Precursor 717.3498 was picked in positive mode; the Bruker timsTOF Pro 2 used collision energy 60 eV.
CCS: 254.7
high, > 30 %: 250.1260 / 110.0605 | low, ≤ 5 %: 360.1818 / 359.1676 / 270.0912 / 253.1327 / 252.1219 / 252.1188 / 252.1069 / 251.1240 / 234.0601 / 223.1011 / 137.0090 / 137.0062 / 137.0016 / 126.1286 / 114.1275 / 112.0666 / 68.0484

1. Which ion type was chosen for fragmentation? [2M+H]+
2. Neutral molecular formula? C20H26N2O2S
3. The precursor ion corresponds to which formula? C40H53N4O4S2+
4. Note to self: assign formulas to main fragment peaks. 250.1260 C14H20NOS+, 114.1275 C7H16N+, 110.0605 C6H8NO+
5. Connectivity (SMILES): Cc1noc(C)c1CSc1ccccc1C(=O)N1CCCCCCC1
